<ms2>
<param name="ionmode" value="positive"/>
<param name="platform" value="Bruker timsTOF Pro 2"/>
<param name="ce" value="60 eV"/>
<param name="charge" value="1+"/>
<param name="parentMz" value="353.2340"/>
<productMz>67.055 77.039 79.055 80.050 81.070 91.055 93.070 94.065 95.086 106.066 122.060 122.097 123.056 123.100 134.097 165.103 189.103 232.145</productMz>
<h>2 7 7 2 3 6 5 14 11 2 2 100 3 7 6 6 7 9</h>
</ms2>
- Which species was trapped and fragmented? [M+H]+
- Deduce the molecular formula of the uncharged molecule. C21H28N4O
- Top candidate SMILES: C1(c2nnc(C34CCCC3CN(CCc3ncc(C)cc3C)C4)o2)CC1
